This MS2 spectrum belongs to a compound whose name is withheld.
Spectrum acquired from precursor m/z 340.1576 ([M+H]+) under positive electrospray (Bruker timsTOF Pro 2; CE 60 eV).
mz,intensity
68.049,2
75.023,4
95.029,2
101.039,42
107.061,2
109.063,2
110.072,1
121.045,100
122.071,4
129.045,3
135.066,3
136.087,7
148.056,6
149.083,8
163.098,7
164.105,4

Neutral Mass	339.1495
Precursor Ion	C18H19FN5O+
Fragments	163.098 C8H11N4+, 149.083 C7H9N4+, 148.056 C9H7FN+, 136.087 C7H10N3+, 129.045 C8H5N2+, 122.071 C6H8N3+, 75.023 C6H3+
Formula	C18H18FN5O
Rdbe	12
Groups	tertiary amine; benzene ring; aryl fluoride
Smiles	C1Cn2c(nnc2C2CC2)CN1Cc1coc(-c2ccc(F)cc2)n1
Name	4-({3-cyclopropyl-5H,6H,7H,8H-[1,2,4]triazolo[4,3-a]pyrazin-7-yl}methyl)-2-(4-fluorophenyl)-1,3-oxazole
